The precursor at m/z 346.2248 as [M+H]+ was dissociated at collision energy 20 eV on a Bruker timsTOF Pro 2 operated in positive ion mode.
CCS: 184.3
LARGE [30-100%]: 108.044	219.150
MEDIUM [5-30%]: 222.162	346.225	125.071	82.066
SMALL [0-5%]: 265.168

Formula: C18H27N5O2
Smiles: CN(C)Cc1nc(C2(NC(=O)c3cccn3C)CCCCCC2)no1
